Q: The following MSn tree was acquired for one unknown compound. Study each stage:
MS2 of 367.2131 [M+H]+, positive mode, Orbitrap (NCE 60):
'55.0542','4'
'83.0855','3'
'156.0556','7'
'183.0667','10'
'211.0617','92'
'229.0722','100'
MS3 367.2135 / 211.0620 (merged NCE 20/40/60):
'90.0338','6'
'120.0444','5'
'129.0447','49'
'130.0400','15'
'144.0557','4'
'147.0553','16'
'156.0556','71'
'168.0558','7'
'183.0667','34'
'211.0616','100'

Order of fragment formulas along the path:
C21H27N4O2+, minus C10H20O gives C11H7N4O+
Which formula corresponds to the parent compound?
C21H26N4O2
Assigned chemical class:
Diazanaphthalenes / Benzodiazines
Please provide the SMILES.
CCC(C)OC(=O)c1c(N)n(C2CCCCC2)c2nc3ccccc3nc12
